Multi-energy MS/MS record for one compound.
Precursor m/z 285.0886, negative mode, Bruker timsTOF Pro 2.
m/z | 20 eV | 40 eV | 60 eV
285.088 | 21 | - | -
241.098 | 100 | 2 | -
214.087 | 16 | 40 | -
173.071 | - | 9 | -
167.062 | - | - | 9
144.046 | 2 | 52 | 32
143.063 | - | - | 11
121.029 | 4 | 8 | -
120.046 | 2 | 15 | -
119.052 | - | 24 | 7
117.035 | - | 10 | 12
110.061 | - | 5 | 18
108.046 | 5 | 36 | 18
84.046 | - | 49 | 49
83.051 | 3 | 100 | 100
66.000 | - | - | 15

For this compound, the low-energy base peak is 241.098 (C14H13N2O2-) and the high-energy base peak is 83.051 (C5H7O-).
{"adduct": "[M-H]-", "formula": "C15H14N2O4", "smiles": "O=C(O)C1(C(=O)NCc2coc(-c3ccccc3)n2)CC1", "name": "1-{[(2-phenyl-1,3-oxazol-4-yl)methyl]carbamoyl}cyclopropane-1-carboxylic acid"}
